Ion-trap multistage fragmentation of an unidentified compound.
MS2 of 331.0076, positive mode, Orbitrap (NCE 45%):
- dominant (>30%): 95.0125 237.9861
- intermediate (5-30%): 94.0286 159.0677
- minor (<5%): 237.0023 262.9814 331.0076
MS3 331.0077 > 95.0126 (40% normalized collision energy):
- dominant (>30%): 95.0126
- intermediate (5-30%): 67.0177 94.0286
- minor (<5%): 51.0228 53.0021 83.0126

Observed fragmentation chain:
C15H12BrN2O2+ -(C10H9BrN2)-> C5H3O2+
1. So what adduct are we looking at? [M+H]+
2. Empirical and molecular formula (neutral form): C15H11BrN2O2
3. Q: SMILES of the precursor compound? Cc1cc(NC(=O)c2ccco2)c2cc(Br)ccc2n1
